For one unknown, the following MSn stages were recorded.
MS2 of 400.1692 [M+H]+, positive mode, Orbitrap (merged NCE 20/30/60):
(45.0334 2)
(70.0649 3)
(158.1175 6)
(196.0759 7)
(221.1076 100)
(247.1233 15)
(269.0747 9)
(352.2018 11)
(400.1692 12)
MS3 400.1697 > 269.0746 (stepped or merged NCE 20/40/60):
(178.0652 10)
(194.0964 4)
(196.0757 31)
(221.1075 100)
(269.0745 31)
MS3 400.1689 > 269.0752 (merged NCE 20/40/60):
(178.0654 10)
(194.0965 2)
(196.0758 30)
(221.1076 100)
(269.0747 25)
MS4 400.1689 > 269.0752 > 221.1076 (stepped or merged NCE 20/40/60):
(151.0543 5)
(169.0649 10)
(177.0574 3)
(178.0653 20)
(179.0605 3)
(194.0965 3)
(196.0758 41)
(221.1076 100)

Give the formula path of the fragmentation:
C21H26N3O3S+ -(C6H13NO2)-> C15H13N2OS+ -(OS)-> C15H13N2+
formula: C21H25N3O3S
name: Quetiapine Sulfoxide
smiles: [O-][S+]1c2ccccc2N=C(N2CCN(CCOCCO)CC2)c2ccccc21
